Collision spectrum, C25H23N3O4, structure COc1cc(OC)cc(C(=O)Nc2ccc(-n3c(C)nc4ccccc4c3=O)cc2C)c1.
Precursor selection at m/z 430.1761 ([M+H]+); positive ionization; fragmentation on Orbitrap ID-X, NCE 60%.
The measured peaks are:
79.054 Th / 10
122.036 Th / 34
124.052 Th / 16
125.059 Th / 10
137.059 Th / 41
139.075 Th / 10
141.055 Th / 9
143.060 Th / 18
144.044 Th / 9
151.039 Th / 60
155.070 Th / 56
165.055 Th / 100
270.113 Th / 9
311.140 Th / 24
372.136 Th / 15
430.178 Th / 8
